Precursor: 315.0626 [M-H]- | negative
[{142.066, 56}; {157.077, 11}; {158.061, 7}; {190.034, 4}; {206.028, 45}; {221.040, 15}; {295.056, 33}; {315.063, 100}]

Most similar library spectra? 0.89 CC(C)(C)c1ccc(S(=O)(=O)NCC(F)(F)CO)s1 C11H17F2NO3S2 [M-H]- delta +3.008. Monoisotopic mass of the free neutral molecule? 316.0693. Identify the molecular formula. C13H14F2N2O3S. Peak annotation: 295.056 C13H12FN2O3S-; 206.028 C10H8NO2S-; 142.066 C10H8N-. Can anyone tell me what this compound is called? N-(2,2-difluoro-3-hydroxypropyl)-8-methylquinoline-5-sulfonamide. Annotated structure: Cc1ccc(S(=O)(=O)NCC(F)(F)CO)c2cccnc12. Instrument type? Bruker timsTOF Pro 2. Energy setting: stepped 20/40/60 eV. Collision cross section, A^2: 165.6.
